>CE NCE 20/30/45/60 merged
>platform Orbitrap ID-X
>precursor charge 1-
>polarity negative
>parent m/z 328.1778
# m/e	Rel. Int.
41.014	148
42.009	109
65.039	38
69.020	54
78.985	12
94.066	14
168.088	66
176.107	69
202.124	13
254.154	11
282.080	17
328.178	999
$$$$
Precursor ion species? [M-H]-
Possible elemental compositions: C17H23N5O2 (-0.3 ppm), C12H26F3N5S (-3.1 ppm), C14H24FN5O3 (-3.8 ppm); 13 CHNOPSFCl formulas within 5 ppm
What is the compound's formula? C17H23N5O2
Degrees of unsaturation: 9
Structure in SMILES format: CCC(CC(=O)N1CCC(O)(c2nn[nH]n2)CC1)c1ccccc1
